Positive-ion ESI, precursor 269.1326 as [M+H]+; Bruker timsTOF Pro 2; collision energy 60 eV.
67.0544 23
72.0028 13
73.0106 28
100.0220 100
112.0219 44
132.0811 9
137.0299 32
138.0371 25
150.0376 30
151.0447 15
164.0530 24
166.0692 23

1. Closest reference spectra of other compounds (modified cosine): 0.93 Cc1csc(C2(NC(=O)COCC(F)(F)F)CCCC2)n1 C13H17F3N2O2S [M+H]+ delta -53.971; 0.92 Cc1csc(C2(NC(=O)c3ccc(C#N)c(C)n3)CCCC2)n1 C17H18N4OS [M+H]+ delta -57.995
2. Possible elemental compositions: C21H16 (+0.5 ppm), C13H17F5 (+1.1 ppm), C13H20N2O2S (+2.9 ppm), C11H25O3PS (-3.3 ppm), C15H18F2O2 (-8.1 ppm); 19 CHNOPSFCl formulas within 10 ppm
3. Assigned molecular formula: C13H20N2O2S
4. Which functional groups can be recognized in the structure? amide, thiazole
5. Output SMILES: CCOCC(=O)NC1(c2nc(C)cs2)CCCC1
